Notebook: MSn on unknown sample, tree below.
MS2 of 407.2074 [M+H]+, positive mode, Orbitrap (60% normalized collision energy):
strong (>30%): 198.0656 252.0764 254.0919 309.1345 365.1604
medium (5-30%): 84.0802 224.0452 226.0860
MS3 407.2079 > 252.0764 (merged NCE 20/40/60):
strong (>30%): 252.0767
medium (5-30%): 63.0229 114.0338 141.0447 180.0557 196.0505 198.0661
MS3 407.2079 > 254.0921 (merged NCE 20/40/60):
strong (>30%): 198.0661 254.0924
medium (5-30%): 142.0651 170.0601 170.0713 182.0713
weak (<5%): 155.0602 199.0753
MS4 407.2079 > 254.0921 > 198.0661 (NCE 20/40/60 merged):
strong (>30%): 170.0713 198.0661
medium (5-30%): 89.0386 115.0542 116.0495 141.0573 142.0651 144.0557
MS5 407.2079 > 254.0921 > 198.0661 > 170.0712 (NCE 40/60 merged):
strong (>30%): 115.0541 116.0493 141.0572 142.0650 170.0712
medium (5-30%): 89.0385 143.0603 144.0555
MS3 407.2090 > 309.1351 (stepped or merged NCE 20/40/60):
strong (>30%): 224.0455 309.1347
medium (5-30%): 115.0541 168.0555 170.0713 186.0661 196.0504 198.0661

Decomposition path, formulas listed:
C23H27N4O3+ -(C9H17NO)-> C14H10N3O2+
C23H27N4O3+ -(C9H15NO)-> C14H12N3O2+ -(C3H4O)-> C11H8N3O+ -(CO)-> C10H8N3+
C23H27N4O3+ -(C6H10O)-> C17H17N4O2+
MolecularFormula: C23H26N4O3. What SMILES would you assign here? CC1CCN(C(=O)c2cc(-c3ccc4c(c3)OCCO4)nc3c2cnn3C(C)C)C1.
